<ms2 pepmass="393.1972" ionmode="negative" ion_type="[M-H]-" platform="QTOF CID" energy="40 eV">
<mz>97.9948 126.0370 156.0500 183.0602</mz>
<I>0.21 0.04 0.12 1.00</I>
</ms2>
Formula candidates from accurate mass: C19H30N4O3S (+1.6 ppm), C16H28F2N4O5 (+4.3 ppm), C19H35FO3S2 (+8.4 ppm); 67 CHNOPSFCl formulas within 10 ppm
Predicted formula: C19H30N4O3S
Structure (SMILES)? COC1CCN(C2CCCC2NC(=O)Nc2ncc(C3CCOCC3)s2)C1
